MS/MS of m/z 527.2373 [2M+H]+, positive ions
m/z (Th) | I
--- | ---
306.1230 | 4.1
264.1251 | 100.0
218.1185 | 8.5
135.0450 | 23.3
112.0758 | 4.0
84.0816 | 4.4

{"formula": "C14H17NO4", "groups": "carboxylic acid, amide, methoxy, benzene ring, pyrrolidine", "smiles": "COc1cccc(C(=O)N2CCC(C)(C(=O)O)C2)c1", "instrument": "Bruker timsTOF Pro 2", "collision_energy": "40 eV", "ccs": "225.3"}
